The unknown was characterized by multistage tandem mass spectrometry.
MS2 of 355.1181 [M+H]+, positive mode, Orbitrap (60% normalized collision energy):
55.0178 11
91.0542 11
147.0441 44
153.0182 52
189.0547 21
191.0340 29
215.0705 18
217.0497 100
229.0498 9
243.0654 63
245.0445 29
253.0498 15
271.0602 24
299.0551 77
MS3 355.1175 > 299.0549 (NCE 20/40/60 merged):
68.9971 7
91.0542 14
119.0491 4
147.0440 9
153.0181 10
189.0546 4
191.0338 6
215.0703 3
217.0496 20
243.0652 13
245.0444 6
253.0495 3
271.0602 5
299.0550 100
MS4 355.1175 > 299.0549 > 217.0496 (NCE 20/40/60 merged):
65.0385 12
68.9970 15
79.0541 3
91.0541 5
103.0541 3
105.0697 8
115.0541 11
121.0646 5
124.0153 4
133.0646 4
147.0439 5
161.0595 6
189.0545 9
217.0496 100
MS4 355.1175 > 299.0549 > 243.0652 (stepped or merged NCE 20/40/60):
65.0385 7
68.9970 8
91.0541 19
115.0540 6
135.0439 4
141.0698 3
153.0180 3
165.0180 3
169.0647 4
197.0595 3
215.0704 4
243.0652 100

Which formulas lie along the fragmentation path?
C20H19O6+ -(C4H8)-> C16H11O6+ -(C2O2)-> C14H11O4+
Question: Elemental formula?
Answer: C20H18O6
Question: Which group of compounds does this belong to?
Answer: Phenylpropanoids and polyketides / Isoflavonoids
Question: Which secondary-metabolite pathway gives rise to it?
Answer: Shikimates and Phenylpropanoids > Isoflavonoids
Question: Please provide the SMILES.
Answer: CC(C)=CCc1c(O)ccc(-c2coc3cc(O)cc(O)c3c2=O)c1O
Question: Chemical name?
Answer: Licoisoflavone A
Question: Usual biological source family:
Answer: Fabaceae
